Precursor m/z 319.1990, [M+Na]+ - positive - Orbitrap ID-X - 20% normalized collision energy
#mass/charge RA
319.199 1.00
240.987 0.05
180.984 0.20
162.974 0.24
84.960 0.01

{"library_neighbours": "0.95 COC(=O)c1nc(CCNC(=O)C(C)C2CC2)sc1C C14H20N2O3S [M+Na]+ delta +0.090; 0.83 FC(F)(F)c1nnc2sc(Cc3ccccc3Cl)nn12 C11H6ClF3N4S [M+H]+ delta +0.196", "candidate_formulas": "C16H28N2O3 (-0.7 ppm), C11H29ClN6O (+2.2 ppm), C10H29N6O2P (+2.8 ppm), C9H28N8OS (-3.0 ppm); 7 CHNOPSFCl formulas within 5 ppm", "formula": "C16H28N2O3", "precursor_ion": "C16H28N2NaO3+", "smiles": "CC(C)CC1C(=O)NCCCN1C(=O)CCC1CCOC1"}
